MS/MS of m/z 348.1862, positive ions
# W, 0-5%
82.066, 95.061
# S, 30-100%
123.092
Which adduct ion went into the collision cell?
[M+H]+
Formulas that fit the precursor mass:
C17H25N5OS (+2.7 ppm), C14H29N5OS2 (-7.0 ppm), C21H27ClFN (-7.7 ppm); 34 CHNOPSFCl formulas within 10 ppm
What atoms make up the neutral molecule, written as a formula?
C17H25N5OS
Proposed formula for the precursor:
C17H26N5OS+
Q: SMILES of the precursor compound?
C1N(Cc2cn(C)nc2CC)CCC1(NC(C)=O)c1nc(C)cs1
Name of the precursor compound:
N-{1-[(3-ethyl-1-methyl-1H-pyrazol-4-yl)methyl]-3-(4-methyl-1,3-thiazol-2-yl)pyrrolidin-3-yl}acetamide
MS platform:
Bruker timsTOF Pro 2
Energy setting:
40 eV
CCS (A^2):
186.0
